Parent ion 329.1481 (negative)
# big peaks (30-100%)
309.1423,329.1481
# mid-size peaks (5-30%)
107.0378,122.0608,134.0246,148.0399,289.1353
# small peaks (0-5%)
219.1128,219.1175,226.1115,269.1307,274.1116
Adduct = [M-H]-
Formula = C16H21F3N2O2
Precursor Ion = C16H20F3N2O2-
Fragments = 309.1423 C16H19F2N2O2-, 289.1353 C16H18FN2O2-, 122.0608 C7H8NO-
Smiles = COc1cccc(NC(=O)CN2CCC(C(F)(F)F)C2(C)C)c1
Instrument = Bruker timsTOF Pro 2
Collision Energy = stepped 20/40/60 eV
Ccs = 176.1
